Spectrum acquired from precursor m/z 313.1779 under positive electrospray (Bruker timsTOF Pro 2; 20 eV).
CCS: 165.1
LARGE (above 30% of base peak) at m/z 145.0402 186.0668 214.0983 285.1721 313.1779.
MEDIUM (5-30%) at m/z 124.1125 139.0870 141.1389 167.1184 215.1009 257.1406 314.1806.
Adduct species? [M+H]+. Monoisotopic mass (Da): 312.1699. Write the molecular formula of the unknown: C16H20N6O. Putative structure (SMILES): O=C(c1ccccc1-n1cnnn1)N1CCC(N2CCCC2)C1.
